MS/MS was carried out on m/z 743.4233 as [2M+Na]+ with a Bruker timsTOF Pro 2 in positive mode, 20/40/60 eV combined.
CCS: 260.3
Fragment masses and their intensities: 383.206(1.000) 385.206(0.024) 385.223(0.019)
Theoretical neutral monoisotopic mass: 360.2161. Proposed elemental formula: C19H28N4O3. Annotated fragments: 383.206 C19H28N4NaO3+.
